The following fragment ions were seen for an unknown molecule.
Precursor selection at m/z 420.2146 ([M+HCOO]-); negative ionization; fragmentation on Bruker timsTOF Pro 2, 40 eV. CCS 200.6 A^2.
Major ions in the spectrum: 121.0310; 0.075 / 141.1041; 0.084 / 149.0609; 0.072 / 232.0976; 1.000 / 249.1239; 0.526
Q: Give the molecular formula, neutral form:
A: C20H29N3O4
Q: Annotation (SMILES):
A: O=C(CCNC(=O)NC1CCCCC1)NCCc1ccc2c(c1)OCCO2
